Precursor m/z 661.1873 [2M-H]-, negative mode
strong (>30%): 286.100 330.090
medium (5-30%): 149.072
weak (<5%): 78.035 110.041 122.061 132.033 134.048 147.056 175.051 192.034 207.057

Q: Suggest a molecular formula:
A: C16H14FN3O4
Q: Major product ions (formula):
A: 286.100 C15H13FN3O2-, 207.057 C10H8FN2O2-, 175.051 C9H7N2O2-, 149.072 C8H9N2O-, 147.056 C8H7N2O-, 110.041 C6H5FN-
Q: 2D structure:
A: CN(CC(=O)Nc1cccc(F)c1)C(=O)c1ccc(C(=O)O)nc1
Q: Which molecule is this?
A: 5-({[(3-fluorophenyl)carbamoyl]methyl}(methyl)carbamoyl)pyridine-2-carboxylic acid
Q: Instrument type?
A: Bruker timsTOF Pro 2
Q: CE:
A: stepped 20/40/60 eV
Q: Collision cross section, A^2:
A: 245.5
